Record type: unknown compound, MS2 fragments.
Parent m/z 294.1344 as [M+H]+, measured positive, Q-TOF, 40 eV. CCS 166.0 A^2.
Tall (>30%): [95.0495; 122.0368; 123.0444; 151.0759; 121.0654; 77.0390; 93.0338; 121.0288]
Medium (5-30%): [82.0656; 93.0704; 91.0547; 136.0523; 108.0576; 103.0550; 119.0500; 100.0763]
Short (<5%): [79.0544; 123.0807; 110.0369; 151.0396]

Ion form [M+H]+; neutral M computed as 294.1344 - 1.0073 = 293.1271.
Against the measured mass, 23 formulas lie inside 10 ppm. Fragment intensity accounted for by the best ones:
C15H19NO5 +2.7 ppm, 100%
C13H16FN5O2 -5.7 ppm, 99%
C14H20N3O2P -7.5 ppm, 99%
C15H19NO5 is favoured by the fragmentation data (+2.7 ppm; RDBE 7).
Peak-by-peak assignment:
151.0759 C9H11O2+, loss of C6H9NO3
123.0444 C7H7O2+, loss of C8H13NO3
122.0368 C7H6O2+, loss of C8H14NO3
121.0654 C8H9O+, loss of C7H11NO4
121.0288 C7H5O2+, loss of C8H15NO3
95.0495 C6H7O+, loss of C9H13NO4
93.0338 C6H5O+, loss of C9H15NO4
82.0656 C5H8N+, loss of C10H12O5
77.0390 C6H5+, loss of C9H15NO5; phenyl
Substructure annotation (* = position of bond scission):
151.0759 *COc1ccccc1OCC
121.0654 *c1ccccc1OCC
77.0390 *c1ccccc1*
Identified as CCOc1ccccc1OCC(=O)NC1(C(=O)O)CCC1 (molecular formula C15H19NO5).
